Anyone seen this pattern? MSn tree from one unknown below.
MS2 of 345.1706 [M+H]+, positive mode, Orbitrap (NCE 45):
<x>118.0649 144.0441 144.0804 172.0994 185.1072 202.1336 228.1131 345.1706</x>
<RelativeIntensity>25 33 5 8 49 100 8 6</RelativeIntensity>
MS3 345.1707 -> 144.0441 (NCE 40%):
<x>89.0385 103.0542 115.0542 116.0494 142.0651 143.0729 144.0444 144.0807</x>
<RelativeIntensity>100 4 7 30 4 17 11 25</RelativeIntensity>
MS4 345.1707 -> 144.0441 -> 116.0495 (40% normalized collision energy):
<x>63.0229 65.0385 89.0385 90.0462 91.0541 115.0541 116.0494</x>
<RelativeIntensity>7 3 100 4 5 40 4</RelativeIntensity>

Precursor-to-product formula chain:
C21H21N4O+ -(C12H15N3)-> C9H6NO+ -(CO)-> C8H6N+
1. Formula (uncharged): C21H20N4O
2. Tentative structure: Cn1nccc1-c1ccc(CCNC(=O)c2cc3ccccc3[nH]2)cc1
3. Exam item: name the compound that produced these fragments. N-{2-[4-(1-methyl-1H-pyrazol-5-yl)phenyl]ethyl}-1H-indole-2-carboxamide
